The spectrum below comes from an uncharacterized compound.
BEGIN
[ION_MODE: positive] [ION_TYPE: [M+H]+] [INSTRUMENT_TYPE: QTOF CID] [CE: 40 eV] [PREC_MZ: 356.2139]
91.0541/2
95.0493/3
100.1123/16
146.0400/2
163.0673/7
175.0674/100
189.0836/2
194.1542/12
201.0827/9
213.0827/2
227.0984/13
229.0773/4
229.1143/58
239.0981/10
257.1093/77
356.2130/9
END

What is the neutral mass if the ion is [M+H]+? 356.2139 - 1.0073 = 355.2066 Da.
With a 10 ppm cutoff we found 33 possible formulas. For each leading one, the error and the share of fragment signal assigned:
C15H34ClN3O2S +1.7 ppm, 94%
C21H26FN3O +1.8 ppm, 100%
C13H33N5O2S2 -2.7 ppm, 64%
C11H24F3N9O +2.9 ppm, 65%
C16H29N5O2S +6.8 ppm, 74%
Preferred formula C21H26FN3O -- +1.8 ppm, RDBE 10, strongest fragment support.
So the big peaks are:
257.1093 C15H14FN2O+, loss of C6H13N
239.0981 C15H12FN2+, loss of C6H15NO
229.1143 C14H14FN2+, loss of C7H13NO
227.0984 C14H12FN2+, loss of C7H15NO
201.0827 C12H10FN2+, loss of C9H17NO
194.1542 C12H20NO+, loss of C9H7FN2
175.0674 C10H8FN2+, loss of C11H19NO
163.0673 C9H8FN2+, loss of C12H19NO
100.1123 C6H14N+, loss of C15H13FN2O
Putative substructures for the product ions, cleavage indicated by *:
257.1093 *C(=O)C1CCN(c2nccc3ccc(F)cc23)CC1
229.1143 *C1CCN(c2nccc3ccc(F)cc23)CC1
227.0984 *C1CCN(c2nccc3ccc(F)cc23)CC1
194.1542 *CCC(CC*)C(=O)N1CCC(C)CC1
Hit: 7-fluoro-1-[4-(4-methylpiperidine-1-carbonyl)piperidin-1-yl]isoquinoline, C21H26FN3O, CC1CCN(C(=O)C2CCN(c3nccc4ccc(F)cc34)CC2)CC1
